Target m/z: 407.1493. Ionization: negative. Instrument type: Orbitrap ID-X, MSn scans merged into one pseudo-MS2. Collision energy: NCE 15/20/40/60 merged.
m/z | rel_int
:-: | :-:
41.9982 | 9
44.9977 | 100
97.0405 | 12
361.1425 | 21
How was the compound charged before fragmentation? [M+HCOO]-
What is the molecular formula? C18H23ClN4O2
Precursor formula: C19H24ClN4O4-
Note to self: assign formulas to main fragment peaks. 361.1425 C18H22ClN4O2-, 97.0405 C4H5N2O-, 41.9982 CNO-
Marker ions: 41.9982 = cyanate
Predicted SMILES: CCc1nnc(CNc2ccc(C(=O)N3CCCCC3C)c(Cl)c2)o1
